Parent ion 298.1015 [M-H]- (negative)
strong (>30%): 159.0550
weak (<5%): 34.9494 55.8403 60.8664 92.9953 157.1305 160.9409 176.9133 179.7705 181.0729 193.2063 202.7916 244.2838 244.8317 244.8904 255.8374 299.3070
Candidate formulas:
C16H17N3OS (-1.5 ppm), C11H17F4N3S (+2.8 ppm), C16H14FN3O2 (+5.9 ppm), C11H12F3N7 (-6.2 ppm), C10H19F2N3O3S (-9.2 ppm); 31 CHNOPSFCl formulas within 10 ppm
Give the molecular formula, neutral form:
C16H17N3OS
Top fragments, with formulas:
159.0550 C9H7N2O-
Which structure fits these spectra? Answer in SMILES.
CCc1cnc(CCNC(=O)c2cc3ccccc3[nH]2)s1
Instrument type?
Bruker timsTOF Pro 2
Energy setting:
20/40/60 eV combined
Collision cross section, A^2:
183.0
